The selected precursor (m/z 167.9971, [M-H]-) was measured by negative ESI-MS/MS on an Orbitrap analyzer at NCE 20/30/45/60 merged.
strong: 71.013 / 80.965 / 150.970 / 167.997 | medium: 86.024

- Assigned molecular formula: C3H7NO5S
- Write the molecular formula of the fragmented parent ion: C3H6NO5S-
- What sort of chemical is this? Organic acids and derivatives / Carboxylic acids and derivatives
- NP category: Amino acids and Peptides; Small peptides
- SMILES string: NC(CS(=O)(=O)O)C(=O)O
- Which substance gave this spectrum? L-Cysteic acid
- Natural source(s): Homo sapiens
